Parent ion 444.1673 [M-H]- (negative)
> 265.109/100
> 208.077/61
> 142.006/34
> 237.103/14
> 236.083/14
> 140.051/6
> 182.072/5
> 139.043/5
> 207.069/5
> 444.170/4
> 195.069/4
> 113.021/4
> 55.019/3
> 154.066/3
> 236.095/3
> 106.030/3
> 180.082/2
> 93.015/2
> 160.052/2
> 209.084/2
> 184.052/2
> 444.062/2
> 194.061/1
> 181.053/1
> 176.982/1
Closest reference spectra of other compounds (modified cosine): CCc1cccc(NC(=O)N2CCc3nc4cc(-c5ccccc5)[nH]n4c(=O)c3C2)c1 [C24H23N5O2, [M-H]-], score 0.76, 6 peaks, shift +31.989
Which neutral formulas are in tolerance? C24H23N5O4 (-1.0 ppm), C10H25F5N9O3P (+1.7 ppm), C15H28F5NO8 (+2.4 ppm), C17H29ClN7O3P (-2.8 ppm); 86 CHNOPSFCl formulas within 5 ppm
Which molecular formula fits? C24H23N5O4
Major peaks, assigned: 265.109 C15H13N4O-, 237.103 C15H13N2O-, 236.083 C14H10N3O-, 182.072 C11H8N3-, 55.019 C3H3O-
Can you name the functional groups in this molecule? methoxy, urea, benzene ring, pyrazole, pyrimidine
Structure, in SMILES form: COc1cc(NC(=O)N2CCc3c(nc4cc(-c5ccccc5)[nH]n4c3=O)C2)cc(OC)c1
Instrument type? Orbitrap ID-X, MSn scans merged into one pseudo-MS2
Which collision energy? stepped or merged NCE 20/40/45/60
